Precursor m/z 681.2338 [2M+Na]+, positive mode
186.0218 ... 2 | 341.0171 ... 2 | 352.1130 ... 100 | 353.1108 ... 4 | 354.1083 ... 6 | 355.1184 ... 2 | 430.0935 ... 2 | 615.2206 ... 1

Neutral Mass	329.1209
Formula	C14H20FN3O3S
Smiles	c1c(F)cccc1CNC(=O)N1CCC(CS(N)(=O)=O)CC1
Instrument	Bruker timsTOF Pro 2
Collision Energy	20/40/60 eV combined
